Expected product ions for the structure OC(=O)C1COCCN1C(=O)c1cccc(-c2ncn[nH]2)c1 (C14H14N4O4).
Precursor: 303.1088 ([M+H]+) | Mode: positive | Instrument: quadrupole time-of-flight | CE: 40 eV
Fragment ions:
mass/charge: 90.0344 117.0452 144.0560 172.0509 190.0614
INTENSITY: 0.03 0.11 1.00 0.66 0.04
CCS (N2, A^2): 167.4
